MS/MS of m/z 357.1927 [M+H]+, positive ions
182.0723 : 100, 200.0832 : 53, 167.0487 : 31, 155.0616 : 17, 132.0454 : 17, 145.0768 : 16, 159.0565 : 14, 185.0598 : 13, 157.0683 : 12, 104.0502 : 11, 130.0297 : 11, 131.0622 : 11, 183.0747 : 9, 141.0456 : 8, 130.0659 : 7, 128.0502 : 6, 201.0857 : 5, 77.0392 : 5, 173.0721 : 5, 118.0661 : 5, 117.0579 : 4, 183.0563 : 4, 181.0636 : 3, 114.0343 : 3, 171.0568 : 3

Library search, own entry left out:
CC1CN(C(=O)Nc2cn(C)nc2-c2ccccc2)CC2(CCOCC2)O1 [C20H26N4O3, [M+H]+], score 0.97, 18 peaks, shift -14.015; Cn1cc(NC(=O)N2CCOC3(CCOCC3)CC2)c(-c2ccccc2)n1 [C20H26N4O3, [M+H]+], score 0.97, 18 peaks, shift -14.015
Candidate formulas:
C19H24N4O3 (+1.6 ppm), C19H24F4N2 (-6.0 ppm), C13H29ClN4O5 (+7.8 ppm), C16H34Cl2N2S (+9.7 ppm), C11H25FN6O6 (+9.7 ppm); 52 CHNOPSFCl formulas within 10 ppm
Q: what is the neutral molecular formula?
C19H24N4O3
List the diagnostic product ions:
77.0392 = phenyl
Q: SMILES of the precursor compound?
Cn1cc(NC(=O)N2CCOC3(CCOCC3)C2)c(-c2ccccc2)n1
Instrument:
Bruker timsTOF Pro 2
CE:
60 eV
Collision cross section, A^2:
191.1
